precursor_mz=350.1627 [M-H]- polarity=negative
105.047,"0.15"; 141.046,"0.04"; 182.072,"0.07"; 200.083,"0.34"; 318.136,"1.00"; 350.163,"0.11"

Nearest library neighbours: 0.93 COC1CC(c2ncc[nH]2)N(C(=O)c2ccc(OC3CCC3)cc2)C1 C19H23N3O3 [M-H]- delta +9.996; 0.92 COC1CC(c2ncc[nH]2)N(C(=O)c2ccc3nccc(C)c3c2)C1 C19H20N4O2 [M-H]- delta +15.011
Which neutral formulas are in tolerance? C19H21N5O2 (+1.3 ppm), C13H27Cl2N7 (-1.5 ppm), C14H19F2N9 (-9.0 ppm); 40 CHNOPSFCl formulas within 10 ppm
What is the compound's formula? C19H21N5O2
Which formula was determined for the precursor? C19H20N5O2-
Substructures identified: amide, methoxy, benzene ring, pyrrolidine, imidazole, pyrazole
Canonical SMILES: COC1CC(c2ncc[nH]2)N(C(=O)c2ccc(-n3ccc(C)n3)cc2)C1
Instrument: Bruker timsTOF Pro 2
Which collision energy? 20 eV
Collision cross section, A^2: 192.6
